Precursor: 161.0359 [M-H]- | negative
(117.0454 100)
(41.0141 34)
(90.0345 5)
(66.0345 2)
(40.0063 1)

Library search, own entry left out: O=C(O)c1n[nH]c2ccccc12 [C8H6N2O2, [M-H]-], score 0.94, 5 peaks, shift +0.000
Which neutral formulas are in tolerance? C8H6N2O2 (+1.5 ppm)
Elemental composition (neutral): C8H6N2O2
Which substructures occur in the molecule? carboxylic acid, benzene ring, imidazole
Deduced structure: O=C(O)c1cccc2[nH]cnc12
MS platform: Orbitrap ID-X
Collision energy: 60% (normalized)
